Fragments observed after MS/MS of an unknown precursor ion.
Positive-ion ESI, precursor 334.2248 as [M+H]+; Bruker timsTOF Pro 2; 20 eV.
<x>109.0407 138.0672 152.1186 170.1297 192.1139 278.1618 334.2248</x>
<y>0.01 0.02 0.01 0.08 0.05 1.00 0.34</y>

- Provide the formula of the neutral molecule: C17H27N5O2
- Which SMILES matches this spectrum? Cc1cc(C(=O)N2CCC(N3CCNC3=O)CC2)nn1C(C)(C)C
